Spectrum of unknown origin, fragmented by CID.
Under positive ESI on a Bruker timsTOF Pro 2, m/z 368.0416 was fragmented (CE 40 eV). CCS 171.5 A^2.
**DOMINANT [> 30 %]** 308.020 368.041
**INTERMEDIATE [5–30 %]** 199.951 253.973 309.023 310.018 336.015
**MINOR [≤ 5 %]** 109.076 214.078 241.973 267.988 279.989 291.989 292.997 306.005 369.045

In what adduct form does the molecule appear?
[M+H]+
The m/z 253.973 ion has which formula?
C9H6BrFN3+
What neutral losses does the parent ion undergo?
CH4O (methanol) to 336.015
Deduce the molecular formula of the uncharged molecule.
C15H15BrFN3O2
Structure, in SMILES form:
COC(=O)C1CCc2nnc(-c3ccc(F)cc3Br)n2CC1
